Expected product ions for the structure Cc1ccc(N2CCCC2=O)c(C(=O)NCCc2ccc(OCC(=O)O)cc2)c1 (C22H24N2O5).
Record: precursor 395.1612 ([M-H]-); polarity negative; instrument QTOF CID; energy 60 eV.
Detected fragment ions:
(199.0884 100%)
(197.0714 28%)
(187.0869 6%)
(174.0922 8%)
(173.0718 7%)
(172.0771 33%)
(162.0550 3%)
(159.0557 61%)
(158.0614 10%)
(156.0803 12%)
(146.0976 20%)
(144.0799 4%)
(133.0530 4%)
(132.0825 4%)
(131.0604 2%)
(119.0491 15%)
(107.0520 3%)
(106.0668 4%)
(106.0427 2%)
(93.0351 3%)
Ion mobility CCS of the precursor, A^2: 197.1
